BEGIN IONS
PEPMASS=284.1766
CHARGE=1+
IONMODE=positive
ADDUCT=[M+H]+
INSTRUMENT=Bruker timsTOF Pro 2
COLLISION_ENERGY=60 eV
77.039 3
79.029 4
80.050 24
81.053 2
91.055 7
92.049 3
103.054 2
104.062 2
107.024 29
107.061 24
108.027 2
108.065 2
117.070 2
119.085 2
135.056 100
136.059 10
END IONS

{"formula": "C17H21N3O", "groups": "amide, benzene ring, imidazole", "name": "N-methyl-N-[2-(2-methylphenyl)ethyl]-5H,6H,7H-pyrrolo[1,2-a]imidazole-2-carboxamide", "smiles": "Cc1ccccc1CCN(C)C(=O)c1cn2c(n1)CCC2"}
